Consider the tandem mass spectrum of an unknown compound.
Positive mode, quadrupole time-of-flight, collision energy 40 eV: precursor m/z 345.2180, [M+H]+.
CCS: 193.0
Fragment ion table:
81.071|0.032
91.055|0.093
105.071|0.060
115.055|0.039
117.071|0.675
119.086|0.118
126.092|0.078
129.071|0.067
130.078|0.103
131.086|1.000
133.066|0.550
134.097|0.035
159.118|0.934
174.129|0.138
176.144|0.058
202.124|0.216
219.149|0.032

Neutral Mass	344.2100
Precursor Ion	C20H29N2O3+
Fragments	159.118 C12H15+; 131.086 C10H11+; 117.071 C9H9+
Diagnostic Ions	91.055 = benzyl/tropylium
Formula	C20H28N2O3
Rdbe	8
Groups	carboxylic acid; urea; benzene ring; pyrrolidine
Smiles	CCc1ccc(C2CCN(C(=O)NC3CCC(C(=O)O)CC3)C2)cc1
